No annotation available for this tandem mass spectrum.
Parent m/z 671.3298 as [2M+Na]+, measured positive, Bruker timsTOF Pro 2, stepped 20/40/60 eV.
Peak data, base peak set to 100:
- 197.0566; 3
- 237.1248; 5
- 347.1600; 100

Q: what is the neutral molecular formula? C17H20N6O. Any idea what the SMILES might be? O=C(Cn1ccnn1)Nc1nc2ccccc2n1C1CCCCC1. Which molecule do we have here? N-(1-cyclohexyl-1H-1,3-benzodiazol-2-yl)-2-(1H-1,2,3-triazol-1-yl)acetamide.
